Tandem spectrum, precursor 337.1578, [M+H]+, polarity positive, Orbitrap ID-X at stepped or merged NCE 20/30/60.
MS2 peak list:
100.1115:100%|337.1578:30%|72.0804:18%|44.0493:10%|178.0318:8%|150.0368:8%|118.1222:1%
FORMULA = C17H24N2O3S
SMILES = CCN(CC)CCOC(=O)CC1(C)Sc2ccccc2NC1=O
